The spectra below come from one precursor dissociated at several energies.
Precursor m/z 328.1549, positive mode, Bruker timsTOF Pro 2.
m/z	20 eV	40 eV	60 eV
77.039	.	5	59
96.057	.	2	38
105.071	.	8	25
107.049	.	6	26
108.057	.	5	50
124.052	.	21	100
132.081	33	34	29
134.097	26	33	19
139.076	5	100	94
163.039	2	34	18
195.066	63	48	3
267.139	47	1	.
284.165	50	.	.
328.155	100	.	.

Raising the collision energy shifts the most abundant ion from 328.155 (C19H22NO4+) to 124.052 (C7H8O2+).
adduct: [M+H]+
fragments: 284.165 C18H22NO2+; 267.139 C18H19O2+; 195.066 C10H11O4+; 163.039 C9H7O3+; 139.076 C8H11O2+; 134.097 C9H12N+; 132.081 C9H10N+; 124.052 C7H8O2+
formula: C19H21NO4
name: 2-(3,5-dimethoxyphenyl)-2-(1,2,3,4-tetrahydroisoquinolin-2-yl)acetic acid
smiles: COc1cc(OC)cc(C(C(=O)O)N2CCc3ccccc3C2)c1
